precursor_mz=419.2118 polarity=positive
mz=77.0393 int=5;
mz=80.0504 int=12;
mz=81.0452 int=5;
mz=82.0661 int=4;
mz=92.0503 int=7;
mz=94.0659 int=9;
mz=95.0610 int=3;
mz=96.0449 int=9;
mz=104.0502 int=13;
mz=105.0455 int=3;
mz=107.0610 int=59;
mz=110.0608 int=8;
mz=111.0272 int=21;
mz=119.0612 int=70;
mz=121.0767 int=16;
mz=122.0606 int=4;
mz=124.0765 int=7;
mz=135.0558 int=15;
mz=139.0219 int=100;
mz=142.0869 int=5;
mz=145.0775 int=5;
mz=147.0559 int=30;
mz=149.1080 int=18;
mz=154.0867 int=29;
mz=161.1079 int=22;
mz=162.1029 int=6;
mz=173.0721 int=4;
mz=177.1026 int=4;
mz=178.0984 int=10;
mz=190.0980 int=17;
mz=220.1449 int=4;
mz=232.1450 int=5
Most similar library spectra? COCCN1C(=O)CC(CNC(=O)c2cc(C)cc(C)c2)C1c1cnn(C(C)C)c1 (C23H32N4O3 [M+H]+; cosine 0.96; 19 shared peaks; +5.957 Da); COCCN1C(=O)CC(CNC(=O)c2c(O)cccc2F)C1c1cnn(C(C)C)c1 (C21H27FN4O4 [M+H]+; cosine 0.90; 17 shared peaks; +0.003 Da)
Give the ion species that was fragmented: [M+H]+
Exact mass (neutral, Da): 418.2039
Formula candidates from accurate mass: C14H30N10OS2 (-0.1 ppm), C21H30N4O3S (+1.6 ppm), C12H30N6O10 (+5.2 ppm); 117 CHNOPSFCl formulas within 10 ppm
What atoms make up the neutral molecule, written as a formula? C21H30N4O3S
Assign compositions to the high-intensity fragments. 154.0867 C8H12NO2+; 147.0559 C8H7N2O+; 139.0219 C7H7OS+; 119.0612 C7H7N2+; 107.0610 C6H7N2+
Deduced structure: COCCN1C(=O)CC(CNC(=O)c2cc(C)sc2C)C1c1cnn(C(C)C)c1
Which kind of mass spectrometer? Bruker timsTOF Pro 2
Energy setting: 60 eV
Collision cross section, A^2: 203.3
